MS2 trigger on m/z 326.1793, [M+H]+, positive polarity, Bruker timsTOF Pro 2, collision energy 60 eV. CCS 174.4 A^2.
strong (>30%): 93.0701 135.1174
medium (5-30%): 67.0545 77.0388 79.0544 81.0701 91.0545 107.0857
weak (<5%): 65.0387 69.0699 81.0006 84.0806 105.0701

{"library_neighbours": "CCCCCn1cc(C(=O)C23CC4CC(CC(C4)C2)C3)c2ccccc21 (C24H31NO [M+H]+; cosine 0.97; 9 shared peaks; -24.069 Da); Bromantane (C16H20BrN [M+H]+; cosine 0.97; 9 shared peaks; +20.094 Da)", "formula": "C17H27NO3S", "smiles": "CS(=O)(=O)CC1(CNC(=O)C2C3CC4CC(C3)CC2C4)CC1"}
